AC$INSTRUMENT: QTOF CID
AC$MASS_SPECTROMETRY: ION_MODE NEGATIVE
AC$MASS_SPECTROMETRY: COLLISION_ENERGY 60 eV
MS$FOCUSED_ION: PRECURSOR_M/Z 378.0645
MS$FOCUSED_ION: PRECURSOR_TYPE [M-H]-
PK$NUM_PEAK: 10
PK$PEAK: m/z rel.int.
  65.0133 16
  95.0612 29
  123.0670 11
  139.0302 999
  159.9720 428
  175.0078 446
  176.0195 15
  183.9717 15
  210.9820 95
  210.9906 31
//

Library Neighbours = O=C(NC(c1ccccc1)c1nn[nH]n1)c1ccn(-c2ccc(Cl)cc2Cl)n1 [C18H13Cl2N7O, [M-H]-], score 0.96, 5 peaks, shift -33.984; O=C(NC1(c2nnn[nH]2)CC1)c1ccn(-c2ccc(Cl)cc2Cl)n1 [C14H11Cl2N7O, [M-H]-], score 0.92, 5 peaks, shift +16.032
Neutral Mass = 379.0715
Formula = C15H15Cl2N7O
Precursor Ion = C15H14Cl2N7O-
Groups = amide, benzene ring, pyrazole, aryl chloride
Smiles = CCCC(NC(=O)c1ccn(-c2ccc(Cl)cc2Cl)n1)c1nnn[nH]1
